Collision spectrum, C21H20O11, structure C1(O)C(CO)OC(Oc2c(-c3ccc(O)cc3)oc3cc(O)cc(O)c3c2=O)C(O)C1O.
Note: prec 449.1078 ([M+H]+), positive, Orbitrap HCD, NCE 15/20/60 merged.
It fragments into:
mz:69.0334 int:7 C4H5O+; mz:85.0281 int:12 C4H5O2+; mz:97.0282 int:5 C5H5O2+; mz:121.0284 int:6; mz:127.0385 int:4 C6H7O3+; mz:145.0491 int:4 C6H9O4+; mz:153.0183 int:9 C7H5O4+; mz:158.9911 int:5; mz:165.0184 int:4 C8H5O4+; mz:242.0279 int:4; mz:287.0550 int:100 C15H11O6+
